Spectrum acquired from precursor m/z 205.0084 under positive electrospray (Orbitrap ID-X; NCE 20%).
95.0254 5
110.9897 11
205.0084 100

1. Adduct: [M+H]+
2. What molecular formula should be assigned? C7H9O3PS
3. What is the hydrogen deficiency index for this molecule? 4
4. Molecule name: 4-(Dimethylphosphoryl)thiophene-2-carboxylic acid
5. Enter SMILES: O=P(C)(C)c1csc(C(=O)O)c1
